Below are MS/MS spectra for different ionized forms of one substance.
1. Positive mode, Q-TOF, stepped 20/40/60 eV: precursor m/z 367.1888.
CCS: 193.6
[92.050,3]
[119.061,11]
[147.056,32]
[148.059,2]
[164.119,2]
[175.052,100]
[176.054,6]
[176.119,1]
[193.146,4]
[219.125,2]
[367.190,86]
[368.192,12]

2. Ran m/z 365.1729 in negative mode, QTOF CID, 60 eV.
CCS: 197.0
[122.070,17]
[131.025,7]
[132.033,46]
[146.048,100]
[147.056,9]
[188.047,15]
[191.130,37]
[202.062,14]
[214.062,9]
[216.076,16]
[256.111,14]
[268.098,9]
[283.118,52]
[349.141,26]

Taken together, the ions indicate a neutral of 366.1815 from 367.1888 as [M+H]+; 366.1802 from 365.1729 as [M-H]-.
formula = C19H22N6O2
fragments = from the [M-H]- precursor, 349.141 C18H17N6O2-; 216.076 C11H10N3O2-; 202.062 C10H8N3O2-; 191.130 C10H15N4-; 188.047 C9H6N3O2-
smiles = Cn1c(=O)[nH]c2cc(C(=O)N3CCCC(c4nnc5n4CCC5)C3)ccc21
